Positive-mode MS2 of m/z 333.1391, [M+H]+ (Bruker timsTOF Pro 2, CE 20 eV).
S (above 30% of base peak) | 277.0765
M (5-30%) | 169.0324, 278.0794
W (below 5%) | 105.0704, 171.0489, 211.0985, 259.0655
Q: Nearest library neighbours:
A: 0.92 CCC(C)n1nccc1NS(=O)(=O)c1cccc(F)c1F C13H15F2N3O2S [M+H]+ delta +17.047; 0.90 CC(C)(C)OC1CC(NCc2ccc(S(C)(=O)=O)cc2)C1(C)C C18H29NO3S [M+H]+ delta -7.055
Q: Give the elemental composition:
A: C16H20N4O2S
Q: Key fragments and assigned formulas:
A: 277.0765 C12H13N4O2S+; 259.0655 C12H11N4OS+; 169.0324 C8H9O2S+
Q: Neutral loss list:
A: C4H8 (butene) to 277.0765
Q: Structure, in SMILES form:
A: CCc1ccc(S(=O)(=O)Nc2nn(C(C)(C)C)cc2C#N)cc1
